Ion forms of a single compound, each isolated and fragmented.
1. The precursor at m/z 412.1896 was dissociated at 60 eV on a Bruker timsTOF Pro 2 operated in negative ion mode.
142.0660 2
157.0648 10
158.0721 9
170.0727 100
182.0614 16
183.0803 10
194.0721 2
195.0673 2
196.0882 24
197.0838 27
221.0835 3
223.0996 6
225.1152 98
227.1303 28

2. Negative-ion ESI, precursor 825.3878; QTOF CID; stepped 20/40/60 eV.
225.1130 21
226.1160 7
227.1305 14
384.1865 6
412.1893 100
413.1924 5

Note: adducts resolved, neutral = 413.1969 from 412.1896 as [M-H]-, 413.1975 from 825.3878 as [2M-H]-.
- What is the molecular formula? C23H23N7O
- Major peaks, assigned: from the [2M-H]- precursor, 412.1893 C23H22N7O-; 227.1305 C13H15N4-; 225.1130 C13H13N4-
- Enter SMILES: c1ccccc1-c1nc(C2CCCN(C(=O)c3cn(Cc4ccccc4)nn3)C2)n[nH]1
- Compound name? 1-(1-benzyl-1H-1,2,3-triazole-4-carbonyl)-3-(5-phenyl-1H-1,2,4-triazol-3-yl)piperidine
